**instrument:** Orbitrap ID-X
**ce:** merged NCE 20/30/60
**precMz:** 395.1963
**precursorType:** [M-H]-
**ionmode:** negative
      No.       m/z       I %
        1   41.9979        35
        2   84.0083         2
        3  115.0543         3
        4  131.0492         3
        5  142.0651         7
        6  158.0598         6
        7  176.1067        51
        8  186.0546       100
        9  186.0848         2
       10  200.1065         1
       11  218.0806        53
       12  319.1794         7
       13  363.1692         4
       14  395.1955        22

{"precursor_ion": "C23H27N2O4-", "formula": "C23H28N2O4", "rdbe": "11", "smiles": "O(C)C(=O)CNC(=O)C(Cc1ccccc1)NC(=O)c1ccc(C(C)(C)C)cc1"}
